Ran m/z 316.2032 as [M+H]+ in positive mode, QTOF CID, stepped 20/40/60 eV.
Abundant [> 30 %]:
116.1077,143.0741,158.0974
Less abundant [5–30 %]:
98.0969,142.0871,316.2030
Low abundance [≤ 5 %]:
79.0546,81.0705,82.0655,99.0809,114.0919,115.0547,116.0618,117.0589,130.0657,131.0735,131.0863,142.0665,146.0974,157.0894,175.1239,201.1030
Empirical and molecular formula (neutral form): C18H25N3O2
Identify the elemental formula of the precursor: C18H26N3O2+
Main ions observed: 158.0974 C11H12N+; 143.0741 C10H9N+; 142.0871 C7H12NO2+; 116.1077 C6H14NO+; 98.0969 C6H12N+
Which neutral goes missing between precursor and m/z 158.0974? C7H14N2O2
Please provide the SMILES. Cc1ccc2c(CCNC(=O)N3CCC(C)C3CO)c[nH]c2c1
